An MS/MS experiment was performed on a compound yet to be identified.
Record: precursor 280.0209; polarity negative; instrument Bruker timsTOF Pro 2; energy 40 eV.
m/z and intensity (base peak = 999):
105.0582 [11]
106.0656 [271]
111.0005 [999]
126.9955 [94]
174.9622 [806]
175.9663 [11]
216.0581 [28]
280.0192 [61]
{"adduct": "[M-H]-", "neutral_mass": "281.0277", "precursor_ion": "C13H11ClNO2S-", "fragments": "174.9622 C6H4ClO2S-, 111.0005 C6H4Cl-, 106.0656 C7H8N-", "formula": "C13H12ClNO2S", "rdbe": "8", "groups": "aniline nitrogen; sulfonamide; benzene ring; aryl chloride", "smiles": "Cc1ccccc1NS(=O)(=O)c1ccc(Cl)cc1"}
